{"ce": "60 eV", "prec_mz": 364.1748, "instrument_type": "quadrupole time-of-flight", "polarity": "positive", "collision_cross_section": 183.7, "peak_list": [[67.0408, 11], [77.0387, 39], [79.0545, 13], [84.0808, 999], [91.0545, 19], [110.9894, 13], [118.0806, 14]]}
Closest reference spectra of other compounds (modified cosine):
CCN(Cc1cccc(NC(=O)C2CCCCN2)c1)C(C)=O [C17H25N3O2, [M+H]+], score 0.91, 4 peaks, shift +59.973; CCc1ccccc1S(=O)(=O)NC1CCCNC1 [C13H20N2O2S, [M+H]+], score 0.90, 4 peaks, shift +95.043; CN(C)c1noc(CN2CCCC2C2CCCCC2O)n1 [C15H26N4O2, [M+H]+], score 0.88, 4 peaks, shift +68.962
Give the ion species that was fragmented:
[M+Na]+
Suggest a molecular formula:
C18H23N5O2
Exercise: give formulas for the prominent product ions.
84.0808 C5H10N+, 77.0387 C6H5+
Which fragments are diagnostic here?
84.0808 = tetrahydropyridinium (piperidine type)
What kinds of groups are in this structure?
amide, piperidine, alkyne
Report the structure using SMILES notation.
n1oc(C2CC2)nc1C1CCCCN1C(=O)CCC1(CCC#C)N=N1
